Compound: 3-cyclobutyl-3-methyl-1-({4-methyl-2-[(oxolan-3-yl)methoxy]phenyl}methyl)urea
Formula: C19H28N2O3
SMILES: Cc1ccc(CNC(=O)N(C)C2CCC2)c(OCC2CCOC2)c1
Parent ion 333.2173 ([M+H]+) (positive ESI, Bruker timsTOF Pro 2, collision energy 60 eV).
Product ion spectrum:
mz,intensity,formula
77.039,26,C6H5+
79.054,41,C6H7+
83.049,28,C5H7O+
91.054,85,C7H7+
105.070,92,C8H9+
107.086,25,C8H11+
115.054,19,C9H7+
128.062,17,C10H8+
129.070,46,C10H9+
131.086,15,C10H11+
133.101,25,C10H13+
135.081,100,C9H11O+
143.085,17,C11H11+
144.093,16,C11H12+
145.065,18,C10H9O+
146.072,37,C10H10O+
157.065,43,C11H9O+
159.080,21,C11H11O+
171.081,21,C12H11O+
172.088,47,C12H12O+
